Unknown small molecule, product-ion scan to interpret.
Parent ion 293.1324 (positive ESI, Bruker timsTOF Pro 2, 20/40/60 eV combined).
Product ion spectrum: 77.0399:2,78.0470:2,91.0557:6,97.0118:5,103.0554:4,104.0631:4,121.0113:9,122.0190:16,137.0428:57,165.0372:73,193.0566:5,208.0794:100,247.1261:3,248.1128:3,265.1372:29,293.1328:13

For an [M+H]+ ion, the uncharged species has mass 293.1324 - 1.0073 = 292.1251 Da.
How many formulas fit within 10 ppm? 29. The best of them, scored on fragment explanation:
C15H20N2O2S +2.0 ppm, 100%
C10H21ClN6S +4.9 ppm, 53%
C12H18F2N2O4 +5.7 ppm, 75%
C8H17FN8OS +7.2 ppm, 98%
C8H20F3N4O2P -8.5 ppm, 67%
Result: C15H20N2O2S (+2.0 ppm, RDBE 7). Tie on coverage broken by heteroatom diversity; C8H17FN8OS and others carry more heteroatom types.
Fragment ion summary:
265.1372 C14H21N2OS+, loss of carbon monoxide (CO)
208.0794 C11H14NOS+, loss of C4H7NO
165.0372 C9H9OS+, loss of C6H12N2O
137.0428 C8H9S+, loss of C7H12N2O2
122.0190 C7H6S+, loss of C8H15N2O2
121.0113 C7H5S+, loss of C8H16N2O2
91.0557 C7H7+, loss of C8H14N2O2S
For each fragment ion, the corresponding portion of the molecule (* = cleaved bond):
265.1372 *NCCN(C(=O)c1cc(SC)ccc1C)C(*)CC
208.0794 *CCN(*)C(=O)c1cc(SC)ccc1C
165.0372 *C(=O)c1cc(SC)ccc1C
137.0428 *c1cc(SC)ccc1C
Pretty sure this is 3-ethyl-4-[2-methyl-5-(methylsulfanyl)benzoyl]piperazin-2-one, C15H20N2O2S, SMILES CCC1C(=O)NCCN1C(=O)c1cc(SC)ccc1C.
Because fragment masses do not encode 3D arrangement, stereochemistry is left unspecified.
